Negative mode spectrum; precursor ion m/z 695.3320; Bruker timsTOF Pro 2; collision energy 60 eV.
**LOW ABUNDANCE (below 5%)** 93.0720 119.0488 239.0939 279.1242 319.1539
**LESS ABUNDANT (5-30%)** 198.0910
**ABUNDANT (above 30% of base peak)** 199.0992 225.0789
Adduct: [2M-H]-
Formula: C19H20N6O
Smiles: C#CCCC1(CCC(=O)Nc2cccc(-c3nc(C4CC4)n[nH]3)c2)N=N1
Name: 3-[3-(but-3-yn-1-yl)-3H-diazirin-3-yl]-N-[3-(3-cyclopropyl-1H-1,2,4-triazol-5-yl)phenyl]propanamide
